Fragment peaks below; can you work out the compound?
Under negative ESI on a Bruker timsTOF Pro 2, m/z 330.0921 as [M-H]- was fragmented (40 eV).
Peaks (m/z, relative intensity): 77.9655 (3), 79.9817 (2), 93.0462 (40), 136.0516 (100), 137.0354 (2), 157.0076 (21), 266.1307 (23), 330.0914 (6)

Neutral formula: C16H17N3O3S. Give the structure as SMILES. c1ccc2c(c1)CCC(NC(=O)c1ccc(S(N)(=O)=O)cn1)C2.
